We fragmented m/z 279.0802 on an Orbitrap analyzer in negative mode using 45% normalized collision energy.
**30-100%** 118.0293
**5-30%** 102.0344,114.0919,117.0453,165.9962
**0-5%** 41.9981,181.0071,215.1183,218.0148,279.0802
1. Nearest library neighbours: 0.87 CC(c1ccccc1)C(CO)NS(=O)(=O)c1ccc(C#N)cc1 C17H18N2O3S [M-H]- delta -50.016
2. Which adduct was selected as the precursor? [M-H]-
3. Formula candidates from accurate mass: C8H17ClN6OS (+0.6 ppm), C12H18ClFO4 (-1.0 ppm), C13H16N2O3S (-2.5 ppm), C21H12O (-4.8 ppm); 17 CHNOPSFCl formulas within 5 ppm
4. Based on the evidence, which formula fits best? C13H16N2O3S
5. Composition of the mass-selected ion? C13H15N2O3S-
6. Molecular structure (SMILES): CC(C)CCC(=O)NS(=O)(=O)c1cccc(C#N)c1
